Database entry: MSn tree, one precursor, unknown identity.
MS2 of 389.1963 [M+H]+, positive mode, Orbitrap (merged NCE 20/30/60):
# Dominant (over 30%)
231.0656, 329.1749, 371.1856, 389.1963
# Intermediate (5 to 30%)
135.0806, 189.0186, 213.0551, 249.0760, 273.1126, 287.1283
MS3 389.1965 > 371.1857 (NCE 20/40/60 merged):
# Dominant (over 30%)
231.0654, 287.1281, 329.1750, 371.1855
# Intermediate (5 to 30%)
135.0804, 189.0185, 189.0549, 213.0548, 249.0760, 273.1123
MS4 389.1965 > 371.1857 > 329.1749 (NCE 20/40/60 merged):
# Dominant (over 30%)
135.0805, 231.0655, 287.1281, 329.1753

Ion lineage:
C22H29O6+ -(H2O)-> C22H27O5+ -(C2H2O)-> C20H25O4+
formula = C22H28O6
class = Benzopyrans / 1-benzopyrans
smiles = CCCC(CC(=O)O)c1c2c(c(O)c3c1OC(C)C(C)C3=O)C=CC(C)(C)O2
name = Isoapetalic acid
